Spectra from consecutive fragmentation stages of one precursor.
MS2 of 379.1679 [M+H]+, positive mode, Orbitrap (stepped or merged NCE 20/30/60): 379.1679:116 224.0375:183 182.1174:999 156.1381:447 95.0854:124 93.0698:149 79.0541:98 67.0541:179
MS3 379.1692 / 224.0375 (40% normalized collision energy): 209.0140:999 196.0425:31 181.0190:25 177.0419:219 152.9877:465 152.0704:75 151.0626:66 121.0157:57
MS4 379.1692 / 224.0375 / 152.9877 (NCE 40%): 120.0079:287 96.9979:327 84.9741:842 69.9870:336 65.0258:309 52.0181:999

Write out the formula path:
C19H27N2O4S+, minus C9H17NO gives C10H10NO3S+
What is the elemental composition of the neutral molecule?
C19H26N2O4S
Propose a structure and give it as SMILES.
CSc1cc2c(cc1NC(=O)N1CCC(C3CCOCC3)C1)OCCO2
